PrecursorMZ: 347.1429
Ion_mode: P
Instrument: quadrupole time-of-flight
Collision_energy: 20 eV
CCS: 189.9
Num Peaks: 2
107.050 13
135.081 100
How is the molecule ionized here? [M+H]+. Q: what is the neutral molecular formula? C18H22N2O3S. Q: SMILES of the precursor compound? CCOc1ccc(CN(C)C(=O)CCNC(=O)c2ccsc2)cc1. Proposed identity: N-[(4-ethoxyphenyl)methyl]-N-methyl-3-[(thiophen-3-yl)formamido]propanamide.
